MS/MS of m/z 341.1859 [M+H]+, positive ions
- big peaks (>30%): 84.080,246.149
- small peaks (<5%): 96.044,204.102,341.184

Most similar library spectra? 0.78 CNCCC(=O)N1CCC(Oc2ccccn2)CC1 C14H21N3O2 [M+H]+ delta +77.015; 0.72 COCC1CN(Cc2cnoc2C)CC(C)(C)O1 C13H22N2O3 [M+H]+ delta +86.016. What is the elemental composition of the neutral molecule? C20H24N2O3. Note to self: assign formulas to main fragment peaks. 246.149 C15H20NO2+; 84.080 C5H10N+. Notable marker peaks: 84.080 = tetrahydropyridinium (piperidine type). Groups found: amide, methoxy, benzene ring, pyridine, piperidine. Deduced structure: C(C(=O)N1CCCC(Oc2ccncc2)C1)c1ccc(OC)c(C)c1. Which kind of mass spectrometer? Orbitrap ID-X. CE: 20% (normalized).
